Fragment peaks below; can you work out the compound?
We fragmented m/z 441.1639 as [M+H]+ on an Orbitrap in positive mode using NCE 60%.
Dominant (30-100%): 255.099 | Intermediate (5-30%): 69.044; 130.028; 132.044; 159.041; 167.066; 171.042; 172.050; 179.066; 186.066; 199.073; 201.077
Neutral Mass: 440.1572
Precursor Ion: C22H20F3N6O+
Fragments: 255.099 C12H11N6O+; 179.066 C11H9F2+; 130.028 C8H4NO+
Formula: C22H19F3N6O
Rdbe: 15
Groups: benzene ring; pyrrolidine; trifluoromethyl
Smiles: Cn1c(-c2n[nH]c(=O)c3ccccc23)nnc1N1CCC(c2ccc(C(F)(F)F)cc2)C1
